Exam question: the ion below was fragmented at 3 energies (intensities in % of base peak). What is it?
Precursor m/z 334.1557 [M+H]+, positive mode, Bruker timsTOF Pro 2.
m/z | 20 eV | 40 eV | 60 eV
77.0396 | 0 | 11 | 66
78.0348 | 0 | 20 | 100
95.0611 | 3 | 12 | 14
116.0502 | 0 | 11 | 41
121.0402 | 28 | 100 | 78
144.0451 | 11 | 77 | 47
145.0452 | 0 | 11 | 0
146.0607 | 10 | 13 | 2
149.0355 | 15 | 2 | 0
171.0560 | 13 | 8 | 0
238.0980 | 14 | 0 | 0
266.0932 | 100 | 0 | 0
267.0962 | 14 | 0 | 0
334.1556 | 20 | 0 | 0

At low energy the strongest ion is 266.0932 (C15H12N3O2+), but at high energy 78.0348 (C5H4N+) outgrows it.
Formula	C20H19N3O2
Smiles	O=C(c1cc(-c2ccccc2)no1)N(c1ccccn1)C1CCCC1
